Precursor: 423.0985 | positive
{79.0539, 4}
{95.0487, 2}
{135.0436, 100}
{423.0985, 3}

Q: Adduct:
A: [M+H]+
Q: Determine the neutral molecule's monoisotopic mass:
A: 422.0912
Q: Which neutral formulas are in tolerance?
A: C20H17F3N2O3S (+0.1 ppm), C19H19ClF4O4 (+1.0 ppm), C24H20FO2PS (+1.6 ppm), C15H21ClFN4O5P (-2.3 ppm); 137 CHNOPSFCl formulas within 5 ppm
Q: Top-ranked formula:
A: C20H17F3N2O3S
Q: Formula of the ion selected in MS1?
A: C20H18F3N2O3S+
Q: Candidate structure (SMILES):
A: OCc1cnc(SCc2cccc(C(F)(F)F)c2)n1Cc1ccc2c(c1)OCO2
Q: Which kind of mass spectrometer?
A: Orbitrap ID-X
Q: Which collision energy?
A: stepped or merged NCE 20/30/60
